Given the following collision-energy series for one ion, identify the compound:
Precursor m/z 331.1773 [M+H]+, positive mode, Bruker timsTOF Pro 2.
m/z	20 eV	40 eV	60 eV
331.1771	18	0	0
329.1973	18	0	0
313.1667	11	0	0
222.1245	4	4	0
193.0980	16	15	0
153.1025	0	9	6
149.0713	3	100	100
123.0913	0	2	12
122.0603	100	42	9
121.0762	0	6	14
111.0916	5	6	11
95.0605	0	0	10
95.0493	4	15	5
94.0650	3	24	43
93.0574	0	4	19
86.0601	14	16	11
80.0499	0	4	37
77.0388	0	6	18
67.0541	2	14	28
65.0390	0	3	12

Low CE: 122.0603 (C7H8NO+) most intense. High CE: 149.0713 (C8H9N2O+) most intense.
1. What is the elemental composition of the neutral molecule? C17H22N4O3
2. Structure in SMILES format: CC1Cc2c(nn(C)c2C(=O)NCc2ncoc2C2CC2)C(C)O1
